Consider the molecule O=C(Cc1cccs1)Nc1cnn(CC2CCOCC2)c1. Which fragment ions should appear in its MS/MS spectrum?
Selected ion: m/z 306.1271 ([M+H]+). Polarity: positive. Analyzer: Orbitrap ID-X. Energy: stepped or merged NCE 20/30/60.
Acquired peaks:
INTERMEDIATE (5-30%): 69.070 [C5H9+], 81.070 [C6H9+], 97.010 [C5H5S+], 208.054 [C9H10N3OS+]
DOMINANT (>30%): 99.080 [C6H11O+], 121.065, 151.075, 306.127 [C15H20N3O2S+]
